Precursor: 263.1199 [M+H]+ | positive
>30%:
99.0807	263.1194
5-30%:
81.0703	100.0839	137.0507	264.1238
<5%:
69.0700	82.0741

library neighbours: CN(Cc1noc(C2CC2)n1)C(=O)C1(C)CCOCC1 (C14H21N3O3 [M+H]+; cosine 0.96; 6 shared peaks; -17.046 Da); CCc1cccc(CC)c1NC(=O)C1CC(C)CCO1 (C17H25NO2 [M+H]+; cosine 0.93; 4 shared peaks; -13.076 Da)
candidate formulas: C9H18F4N2S (-0.2 ppm), C12H20FO3P (-3.0 ppm), C14H15FN2O2 (+3.3 ppm), C13H20ClFO2 (-3.7 ppm), C8H17F3N2O4 (-5.4 ppm); 17 CHNOPSFCl formulas within 10 ppm
formula: C14H15FN2O2
precursor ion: C14H16FN2O2+
fragments: 137.0507 C7H6FN2+; 99.0807 C6H11O+; 81.0703 C6H9+; 69.0700 C5H9+
smiles: CC1(c2nc(-c3cccc(F)c3)no2)CCOCC1
name: 3-(3-fluorophenyl)-5-(4-methyloxan-4-yl)-1,2,4-oxadiazole
instrument: Bruker timsTOF Pro 2
collision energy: 20 eV
ccs: 156.4
